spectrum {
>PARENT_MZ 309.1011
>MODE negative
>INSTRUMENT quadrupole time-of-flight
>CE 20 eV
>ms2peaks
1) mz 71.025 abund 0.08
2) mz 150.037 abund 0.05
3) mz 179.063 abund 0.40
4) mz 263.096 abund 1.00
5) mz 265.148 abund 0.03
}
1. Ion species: [M+HCOO]-
2. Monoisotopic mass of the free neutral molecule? 264.1023
3. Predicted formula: C12H13FN4O2
4. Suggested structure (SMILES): Cc1noc(CNC(=O)NCc2ccc(F)cc2)n1
